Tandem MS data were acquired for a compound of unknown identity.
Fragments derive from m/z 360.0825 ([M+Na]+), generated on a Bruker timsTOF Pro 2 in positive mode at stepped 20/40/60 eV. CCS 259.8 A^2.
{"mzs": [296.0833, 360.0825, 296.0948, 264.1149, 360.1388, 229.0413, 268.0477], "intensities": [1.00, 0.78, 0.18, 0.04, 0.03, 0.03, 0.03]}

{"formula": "C15H19N3O2S2", "smiles": "Cn1cc(C(=O)NCC2(S(C)=O)CCC2)c(-c2cccs2)n1", "name": "N-[(1-methanesulfinylcyclobutyl)methyl]-1-methyl-3-(thiophen-2-yl)-1H-pyrazole-4-carboxamide"}
